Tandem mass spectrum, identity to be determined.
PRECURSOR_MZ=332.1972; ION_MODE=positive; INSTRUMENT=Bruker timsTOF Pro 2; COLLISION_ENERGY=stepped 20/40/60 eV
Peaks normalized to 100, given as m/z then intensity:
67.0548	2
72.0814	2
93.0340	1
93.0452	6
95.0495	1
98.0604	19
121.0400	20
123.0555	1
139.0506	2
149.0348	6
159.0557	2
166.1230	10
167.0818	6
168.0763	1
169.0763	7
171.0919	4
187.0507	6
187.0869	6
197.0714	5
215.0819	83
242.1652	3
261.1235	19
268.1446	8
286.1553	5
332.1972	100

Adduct [M+H]+ -> M = 332.1972 - 1.0073 = 331.1899 Da
The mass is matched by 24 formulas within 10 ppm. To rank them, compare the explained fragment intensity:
C18H25N3O3 +1.0 ppm, 93%
C11H22FN9O2 +5.7 ppm, 77%
C13H26ClN7O +3.6 ppm, 73%
C9H27FN7O3P +0.7 ppm, 62%
Assigned: C18H25N3O3; ppm error +1.0; rings + double bonds 8.
Sub-formulas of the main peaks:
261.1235 C14H17N2O3+, loss of pyrrolidine (C4H9N)
215.0819 C12H11N2O2+, loss of C6H15NO
166.1230 C10H16NO+, loss of C8H10N2O2
121.0400 C6H5N2O+, loss of C12H21NO2
98.0604 C5H8NO+, loss of C13H18N2O2
Cleavage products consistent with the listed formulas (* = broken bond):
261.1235 *C(=O)C1CCC(Nc2ncccc2C(=O)OCC)C1
215.0819 *C(=O)c1cccnc1NC1CCC(C(*)=O)C1
166.1230 *C1CCC(C(=O)N2CCCC2)C1
121.0400 *Nc1ncccc1C(*)=O
Our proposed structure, CCOC(=O)c1cccnc1NC1CCC(C(=O)N2CCCC2)C1, matches the formula C18H25N3O3.
